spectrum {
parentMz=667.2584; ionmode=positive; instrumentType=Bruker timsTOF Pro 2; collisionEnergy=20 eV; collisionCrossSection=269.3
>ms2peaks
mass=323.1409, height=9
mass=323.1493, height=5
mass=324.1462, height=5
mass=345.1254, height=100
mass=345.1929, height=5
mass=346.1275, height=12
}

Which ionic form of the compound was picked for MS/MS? [2M+Na]+
Which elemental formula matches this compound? C16H22N2O3S
